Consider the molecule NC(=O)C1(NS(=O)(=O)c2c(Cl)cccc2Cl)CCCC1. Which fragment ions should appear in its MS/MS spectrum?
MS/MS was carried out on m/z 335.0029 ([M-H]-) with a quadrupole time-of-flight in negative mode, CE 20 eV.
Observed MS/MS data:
144.9612 <0.03>;
171.0240 <0.20>;
189.0350 <0.65>;
271.0413 <1.00>;
299.0258 <0.40>;
335.0036 <0.64>
Ion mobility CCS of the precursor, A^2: 164.7
